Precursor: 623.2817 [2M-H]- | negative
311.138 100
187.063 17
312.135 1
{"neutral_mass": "312.1447", "formula": "C14H16N8O", "fragments": "311.138 C14H15N8O-; 187.063 C9H7N4O-", "smiles": "CCCC(NC(=O)c1cccc(-n2cccn2)n1)c1nnn[nH]1", "name": "6-(1H-pyrazol-1-yl)-N-[1-(1H-1,2,3,4-tetrazol-5-yl)butyl]pyridine-2-carboxamide", "instrument": "Bruker timsTOF Pro 2", "collision_energy": "20/40/60 eV combined", "ccs": "236.4"}
